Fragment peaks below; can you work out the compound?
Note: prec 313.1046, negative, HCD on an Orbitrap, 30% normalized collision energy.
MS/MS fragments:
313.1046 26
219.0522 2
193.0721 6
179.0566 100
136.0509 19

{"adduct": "[M-H]-", "neutral_mass": "314.1127", "precursor_ion": "C14H13N6O3-", "fragments": "193.0721 C8H9N4O2-; 179.0566 C7H7N4O2-", "formula": "C14H14N6O3", "rdbe": "11", "groups": "amide; pyridine; imidazole; pyrimidine", "smiles": "Cn1c(=O)c2c(ncn2CC(=O)Nc2ccncc2)n(C)c1=O", "name": "2-(1,3-dimethyl-2,6-dioxo-1,2,3,6-tetrahydro-7H-purin-7-yl)-N-(4-pyridinyl)acetamide"}
